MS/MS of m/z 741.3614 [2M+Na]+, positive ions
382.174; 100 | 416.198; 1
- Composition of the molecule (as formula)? C19H25N3O4
- Instrument: Bruker timsTOF Pro 2
- Which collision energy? 20 eV
- Collision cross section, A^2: 280.1
